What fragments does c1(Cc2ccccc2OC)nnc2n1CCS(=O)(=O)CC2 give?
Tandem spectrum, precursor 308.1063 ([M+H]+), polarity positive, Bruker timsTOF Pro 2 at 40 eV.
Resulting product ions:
91.055 18
108.056 11
121.065 13
136.087 17
201.090 13
212.119 100
216.114 21
228.114 43
242.129 29
308.107 42
Collision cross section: 168.8
